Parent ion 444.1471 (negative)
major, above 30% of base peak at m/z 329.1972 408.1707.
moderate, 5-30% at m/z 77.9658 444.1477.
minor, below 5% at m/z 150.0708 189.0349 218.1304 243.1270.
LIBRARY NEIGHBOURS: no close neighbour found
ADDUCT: [M+Cl]-
FORMULA: C18H27N5O4S
FRAGMENTS: 408.1707 C18H26N5O4S-, 329.1972 C18H25N4O2-, 77.9658 NO2S-
SMILES: C1(C(=O)Nc2cc(C(N)=O)ccc2N2CCCCC2)CCN(S(N)(=O)=O)CC1
NAME: N-[5-carbamoyl-2-(piperidin-1-yl)phenyl]-1-sulfamoylpiperidine-4-carboxamide
INSTRUMENT: Bruker timsTOF Pro 2
COLLISION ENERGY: 20/40/60 eV combined
CCS: 279.4
